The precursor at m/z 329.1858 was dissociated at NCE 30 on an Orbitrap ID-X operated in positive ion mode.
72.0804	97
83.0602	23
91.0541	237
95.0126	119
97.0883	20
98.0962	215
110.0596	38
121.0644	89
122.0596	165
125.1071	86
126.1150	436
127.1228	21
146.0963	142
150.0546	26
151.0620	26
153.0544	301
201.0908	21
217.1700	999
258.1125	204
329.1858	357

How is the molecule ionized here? [M+H]+. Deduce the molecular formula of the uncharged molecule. C19H24N2O3. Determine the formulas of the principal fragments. 217.1700 C14H21N2+; 153.0544 C8H9O3+; 126.1150 C7H14N2+. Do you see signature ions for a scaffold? 91.0541 = benzyl/tropylium. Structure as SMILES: CC(CN1CCN(Cc2ccccc2)CC1)OC(=O)c1ccco1. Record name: 2-(4-benzyl-1-piperazinyl)-1-methylethyl 2-furoate.
